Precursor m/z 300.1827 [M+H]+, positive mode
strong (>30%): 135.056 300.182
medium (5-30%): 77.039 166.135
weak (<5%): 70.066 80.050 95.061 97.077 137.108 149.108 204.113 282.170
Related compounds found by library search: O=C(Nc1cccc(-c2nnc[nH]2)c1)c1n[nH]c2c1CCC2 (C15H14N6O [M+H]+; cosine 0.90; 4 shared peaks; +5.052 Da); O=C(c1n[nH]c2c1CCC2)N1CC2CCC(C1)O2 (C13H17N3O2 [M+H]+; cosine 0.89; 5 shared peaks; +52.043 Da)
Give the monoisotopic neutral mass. 299.1746
Suggest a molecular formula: C16H21N5O
Assign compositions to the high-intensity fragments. 166.135 C9H16N3+; 135.056 C7H7N2O+; 95.061 C5H7N2+
Structure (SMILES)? Cn1nccc1C1CCCN(C(=O)c2n[nH]c3c2CCC3)C1
Instrument: Bruker timsTOF Pro 2
CE: 20/40/60 eV combined
CCS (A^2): 171.1
